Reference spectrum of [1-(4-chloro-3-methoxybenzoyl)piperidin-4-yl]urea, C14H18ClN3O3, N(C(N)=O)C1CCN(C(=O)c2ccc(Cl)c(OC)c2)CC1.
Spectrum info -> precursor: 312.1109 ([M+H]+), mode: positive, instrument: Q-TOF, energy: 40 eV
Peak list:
77.039 (11), 111.000 (9), 113.016 (3), 125.987 (7), 141.011 (32), 169.006 (100)
CCS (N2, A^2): 171.5
